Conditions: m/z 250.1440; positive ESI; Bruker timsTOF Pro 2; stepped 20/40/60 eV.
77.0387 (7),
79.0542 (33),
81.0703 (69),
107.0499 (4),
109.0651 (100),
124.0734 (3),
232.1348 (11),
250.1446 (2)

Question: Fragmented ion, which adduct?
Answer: [M+H]+
Question: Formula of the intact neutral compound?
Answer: C14H19NO3
Question: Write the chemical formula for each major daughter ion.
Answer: 109.0651 C7H9O+, 81.0703 C6H9+, 79.0542 C6H7+
Question: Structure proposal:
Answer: O=C(O)C1CC1C1CC1NC(=O)C12CCCC1C2
